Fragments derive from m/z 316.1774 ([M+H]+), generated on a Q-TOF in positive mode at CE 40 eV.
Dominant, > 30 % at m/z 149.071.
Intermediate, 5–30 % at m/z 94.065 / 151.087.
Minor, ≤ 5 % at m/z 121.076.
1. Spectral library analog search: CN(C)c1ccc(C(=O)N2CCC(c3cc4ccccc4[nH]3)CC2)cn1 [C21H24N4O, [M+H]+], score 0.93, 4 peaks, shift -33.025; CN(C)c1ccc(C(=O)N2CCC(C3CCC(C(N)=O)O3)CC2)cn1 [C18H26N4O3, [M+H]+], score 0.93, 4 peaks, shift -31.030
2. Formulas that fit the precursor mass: C11H24F3N5S (-1.0 ppm), C16H21N5O2 (+1.9 ppm), C11H21F4N5O (+6.0 ppm), C13H27F2NO3S (+6.8 ppm), C9H26FN7S2 (+8.3 ppm); 24 CHNOPSFCl formulas within 10 ppm
3. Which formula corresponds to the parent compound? C16H21N5O2
4. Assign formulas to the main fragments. 151.087 C8H11N2O+; 149.071 C8H9N2O+; 121.076 C7H9N2+
5. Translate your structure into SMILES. c1cc(N(C)C)ncc1C(=O)NC1CCOC1c1ccnn1C
